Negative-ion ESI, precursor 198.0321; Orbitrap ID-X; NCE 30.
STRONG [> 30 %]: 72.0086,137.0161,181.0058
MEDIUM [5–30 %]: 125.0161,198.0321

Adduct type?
[M-H]-
Which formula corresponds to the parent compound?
C9H10ClNO2
Can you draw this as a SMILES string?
NC(Cc1ccc(Cl)cc1)C(=O)O
Chemical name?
Fenclonine
